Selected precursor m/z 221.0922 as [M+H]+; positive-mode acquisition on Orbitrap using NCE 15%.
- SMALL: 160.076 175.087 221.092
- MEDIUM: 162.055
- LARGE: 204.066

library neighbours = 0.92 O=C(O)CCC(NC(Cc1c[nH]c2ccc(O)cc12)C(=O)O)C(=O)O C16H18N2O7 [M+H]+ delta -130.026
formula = C11H12N2O3
fragments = 204.066 C11H10NO3+
np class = Amino acids and Peptides > Small peptides > Aminoacids
groups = carboxylic acid, phenol, primary amine, benzene ring, indole
name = 5-hydroxy-L-tryptophan
smiles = NC(Cc1c[nH]c2ccc(O)cc12)C(=O)O
reported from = Homo sapiens
